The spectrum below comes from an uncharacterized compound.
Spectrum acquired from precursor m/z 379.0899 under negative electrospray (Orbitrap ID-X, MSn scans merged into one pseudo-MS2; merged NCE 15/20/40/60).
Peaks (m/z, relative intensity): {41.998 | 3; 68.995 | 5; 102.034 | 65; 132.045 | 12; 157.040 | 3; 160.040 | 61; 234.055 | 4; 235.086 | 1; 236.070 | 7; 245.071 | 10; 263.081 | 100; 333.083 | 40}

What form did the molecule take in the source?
[M+HCOO]-
Calculate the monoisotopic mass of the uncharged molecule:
334.0929
Proposed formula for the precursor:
C18H14F3N2O4-
Annotated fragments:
333.083 C17H12F3N2O2-; 245.071 C16H9N2O-; 160.040 C9H6NO2-; 132.045 C8H6NO-; 102.034 C7H4N-
Formula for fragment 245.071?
C16H9N2O-
Detected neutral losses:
CH2O2 (formic acid from the adduct) to 333.083
Characteristic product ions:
41.998 = cyanate
Formula:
C17H13F3N2O2
DBE:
11
Predicted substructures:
amide, alcohol, nitrile, benzene ring, trifluoromethyl
Predicted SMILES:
N#Cc1cccc(C(=O)NCC(O)(c2ccccc2)C(F)(F)F)c1
